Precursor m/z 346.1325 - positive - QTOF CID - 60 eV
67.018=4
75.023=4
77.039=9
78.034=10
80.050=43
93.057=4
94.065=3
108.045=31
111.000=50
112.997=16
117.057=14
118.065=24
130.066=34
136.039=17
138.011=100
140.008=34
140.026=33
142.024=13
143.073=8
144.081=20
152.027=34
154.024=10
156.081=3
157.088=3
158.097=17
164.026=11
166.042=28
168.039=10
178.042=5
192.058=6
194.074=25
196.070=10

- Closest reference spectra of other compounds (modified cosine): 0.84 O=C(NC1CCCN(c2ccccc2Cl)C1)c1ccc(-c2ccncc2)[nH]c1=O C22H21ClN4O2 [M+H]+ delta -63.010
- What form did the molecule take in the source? [M+H]+
- Anyone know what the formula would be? C18H20ClN3O2
- Assign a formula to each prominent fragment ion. 152.027 C8H7ClN+; 138.011 C7H5ClN+; 130.066 C9H8N+; 111.000 C6H4Cl+; 80.050 C5H6N+
- What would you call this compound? N-[1-(2-chlorophenyl)piperidin-3-yl]-1-methyl-2-oxo-1,2-dihydropyridine-4-carboxamide
- Elucidated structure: Cn1ccc(C(=O)NC2CCCN(c3ccccc3Cl)C2)cc1=O
